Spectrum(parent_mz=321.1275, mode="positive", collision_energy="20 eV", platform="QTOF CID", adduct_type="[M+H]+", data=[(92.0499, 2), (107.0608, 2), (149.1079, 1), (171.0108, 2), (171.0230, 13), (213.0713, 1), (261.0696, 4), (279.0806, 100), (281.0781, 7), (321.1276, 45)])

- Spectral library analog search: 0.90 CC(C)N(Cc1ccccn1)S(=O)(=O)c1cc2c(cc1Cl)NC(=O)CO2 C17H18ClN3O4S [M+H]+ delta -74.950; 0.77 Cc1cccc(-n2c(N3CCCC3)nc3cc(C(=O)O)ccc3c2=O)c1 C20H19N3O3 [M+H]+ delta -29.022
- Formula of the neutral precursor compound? C16H20N2O3S
- Give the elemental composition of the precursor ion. C16H21N2O3S+
- Can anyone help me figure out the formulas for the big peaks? 279.0806 C13H15N2O3S+, 261.0696 C13H13N2O2S+
- How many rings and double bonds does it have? 8
- Detected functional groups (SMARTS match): methoxy; sulfonamide; benzene ring; pyridine
- Suggested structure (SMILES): COc1ccccc1S(=O)(=O)N(Cc1ccccn1)C(C)C
